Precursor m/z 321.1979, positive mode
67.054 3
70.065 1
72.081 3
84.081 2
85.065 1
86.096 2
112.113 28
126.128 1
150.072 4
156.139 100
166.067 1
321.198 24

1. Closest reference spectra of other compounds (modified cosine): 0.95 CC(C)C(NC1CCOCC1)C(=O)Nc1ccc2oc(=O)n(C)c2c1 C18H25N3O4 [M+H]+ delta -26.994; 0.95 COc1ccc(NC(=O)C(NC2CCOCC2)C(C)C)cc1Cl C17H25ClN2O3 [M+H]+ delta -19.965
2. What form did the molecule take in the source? [M+H]+
3. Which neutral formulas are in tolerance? C11H25FN8S (-0.2 ppm), C18H25FN2O2 (+1.9 ppm), C15H29FN2O2S (-8.6 ppm), C13H23F3N6 (-9.4 ppm); 18 CHNOPSFCl formulas within 10 ppm
4. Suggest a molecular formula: C18H25FN2O2
5. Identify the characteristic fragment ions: 72.081 = valine immonium
6. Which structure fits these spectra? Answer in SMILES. N1(C(=O)C(NC2CCOCC2)C(C)C)CCc2ccc(F)cc21
7. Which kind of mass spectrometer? Bruker timsTOF Pro 2
8. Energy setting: stepped 20/40/60 eV
9. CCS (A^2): 179.8
